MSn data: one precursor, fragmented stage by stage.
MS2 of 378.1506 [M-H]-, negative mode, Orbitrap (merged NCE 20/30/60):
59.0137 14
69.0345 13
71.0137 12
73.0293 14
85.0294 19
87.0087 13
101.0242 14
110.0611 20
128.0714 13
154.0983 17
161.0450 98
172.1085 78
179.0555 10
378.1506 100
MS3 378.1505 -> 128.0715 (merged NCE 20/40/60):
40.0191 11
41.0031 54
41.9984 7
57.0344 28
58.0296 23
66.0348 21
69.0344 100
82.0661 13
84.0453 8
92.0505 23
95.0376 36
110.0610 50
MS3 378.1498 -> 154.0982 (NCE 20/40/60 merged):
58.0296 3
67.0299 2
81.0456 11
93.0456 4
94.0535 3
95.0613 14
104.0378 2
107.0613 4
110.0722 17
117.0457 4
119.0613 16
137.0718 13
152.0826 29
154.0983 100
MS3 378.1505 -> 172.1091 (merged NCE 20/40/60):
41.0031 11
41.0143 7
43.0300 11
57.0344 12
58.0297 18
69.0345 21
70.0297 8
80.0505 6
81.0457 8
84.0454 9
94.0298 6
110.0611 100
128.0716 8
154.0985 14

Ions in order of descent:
C14H24N3O9- -(C8H14N2O7)-> C6H10NO2-
C14H24N3O9- -(C7H12O8)-> C7H12N3O-
C14H24N3O9- -(C7H10O7)-> C7H14N3O2-
formula: C14H25N3O9
name: Kasuminl
smiles: CC1OC(OC2C(O)C(O)C(O)C(O)C2O)C(N)CC1N=C(N)C(=O)O
reported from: Streptomyces kasugaensis, Streptomyces celluloflavus
